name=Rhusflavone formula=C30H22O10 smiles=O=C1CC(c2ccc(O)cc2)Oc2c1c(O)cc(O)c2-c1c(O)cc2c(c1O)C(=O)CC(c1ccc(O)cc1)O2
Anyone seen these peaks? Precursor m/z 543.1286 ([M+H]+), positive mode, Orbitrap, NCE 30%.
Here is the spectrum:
423.0714 | 100 [C22H15O9+]; 303.0139 | 79 [C14H7O8+]; 289.0709 | 26 [C15H13O6+]; 147.0440 | 11 [C9H7O2+]; 277.0334 | 3 [C13H9O7+]; 261.0041 | 2; 137.0603 | 2 [C8H9O2+]
